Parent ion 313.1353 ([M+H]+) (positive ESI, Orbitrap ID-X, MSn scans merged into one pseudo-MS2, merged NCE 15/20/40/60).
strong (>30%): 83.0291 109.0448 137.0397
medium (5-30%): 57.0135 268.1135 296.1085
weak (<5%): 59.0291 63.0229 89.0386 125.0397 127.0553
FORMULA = C18H17FN2O2
GROUPS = amide; benzene ring; aryl fluoride
SMILES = c1c(F)ccc(C(=O)N2Cc3ccccc3CC2C(N)=O)c1C
